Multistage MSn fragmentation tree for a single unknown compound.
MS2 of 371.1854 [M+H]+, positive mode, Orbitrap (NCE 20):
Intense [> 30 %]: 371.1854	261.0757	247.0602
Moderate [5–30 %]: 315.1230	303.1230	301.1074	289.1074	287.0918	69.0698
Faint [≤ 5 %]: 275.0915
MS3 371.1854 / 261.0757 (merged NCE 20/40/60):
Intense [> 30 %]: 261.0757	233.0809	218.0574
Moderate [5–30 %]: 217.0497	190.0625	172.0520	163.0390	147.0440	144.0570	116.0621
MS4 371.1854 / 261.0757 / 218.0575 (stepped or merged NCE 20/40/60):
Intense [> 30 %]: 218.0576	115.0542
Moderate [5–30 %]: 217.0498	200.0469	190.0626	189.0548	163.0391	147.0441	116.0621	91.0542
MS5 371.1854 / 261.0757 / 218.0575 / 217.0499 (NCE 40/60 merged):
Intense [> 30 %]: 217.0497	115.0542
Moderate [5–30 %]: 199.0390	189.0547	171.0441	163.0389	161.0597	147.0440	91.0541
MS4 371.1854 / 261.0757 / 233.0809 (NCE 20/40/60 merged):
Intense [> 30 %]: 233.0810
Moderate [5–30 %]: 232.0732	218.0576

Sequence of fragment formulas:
C22H27O5+, minus C8H14 gives C14H13O5+, minus C2H3O gives C12H10O4+, minus H gives C12H9O4+
C22H27O5+, minus C8H14 gives C14H13O5+, minus CO gives C13H13O4+
Formula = C22H26O5
Smiles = COC1=C(C)C(=O)c2c(cc(O)c3c2OC(C)C3(C)CCC=C(C)C)C1=O
Name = Furaquinocin C
